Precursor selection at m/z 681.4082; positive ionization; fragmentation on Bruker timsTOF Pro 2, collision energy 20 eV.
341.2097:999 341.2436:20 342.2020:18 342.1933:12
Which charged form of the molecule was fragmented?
[2M+H]+
Molecular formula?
C18H24N6O
Fragment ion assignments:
341.2097 C18H25N6O+
